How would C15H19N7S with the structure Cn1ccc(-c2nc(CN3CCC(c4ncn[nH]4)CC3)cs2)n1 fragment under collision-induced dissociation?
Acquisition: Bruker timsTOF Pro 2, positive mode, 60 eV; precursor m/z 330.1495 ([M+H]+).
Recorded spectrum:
mz,intensity
108.056,100
70.996,42
178.044,28
122.072,11
107.061,4
166.044,3
124.077,2
CCS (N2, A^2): 178.9
